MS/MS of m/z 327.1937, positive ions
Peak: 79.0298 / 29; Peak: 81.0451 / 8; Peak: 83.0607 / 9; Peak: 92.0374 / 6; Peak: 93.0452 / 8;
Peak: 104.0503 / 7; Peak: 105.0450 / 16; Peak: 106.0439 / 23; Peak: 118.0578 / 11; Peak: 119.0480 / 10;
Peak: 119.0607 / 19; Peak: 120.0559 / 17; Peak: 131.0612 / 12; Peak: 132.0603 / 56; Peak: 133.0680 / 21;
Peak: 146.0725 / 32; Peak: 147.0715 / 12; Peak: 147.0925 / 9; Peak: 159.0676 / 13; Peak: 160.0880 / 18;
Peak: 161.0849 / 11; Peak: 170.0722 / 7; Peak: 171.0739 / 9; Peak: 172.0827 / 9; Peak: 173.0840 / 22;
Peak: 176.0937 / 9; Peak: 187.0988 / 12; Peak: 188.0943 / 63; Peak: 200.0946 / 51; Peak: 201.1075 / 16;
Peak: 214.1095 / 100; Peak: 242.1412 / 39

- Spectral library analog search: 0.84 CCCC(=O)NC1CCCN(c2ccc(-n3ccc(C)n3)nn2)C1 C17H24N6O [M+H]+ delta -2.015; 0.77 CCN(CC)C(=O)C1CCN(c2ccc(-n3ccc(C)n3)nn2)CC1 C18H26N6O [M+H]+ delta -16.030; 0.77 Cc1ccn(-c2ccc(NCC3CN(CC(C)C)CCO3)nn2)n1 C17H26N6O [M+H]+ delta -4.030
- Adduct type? [M+H]+
- Determine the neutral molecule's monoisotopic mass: 326.1855
- Molecular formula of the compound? C17H22N6O
- Anyone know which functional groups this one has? lactam, piperidine, pyrazole
- SMILES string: Cc1ccn(-c2ccc(N3CCCC(N4CCCC4=O)C3)nn2)n1
- MS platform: Bruker timsTOF Pro 2
- Collision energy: 60 eV
- CCS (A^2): 179.4
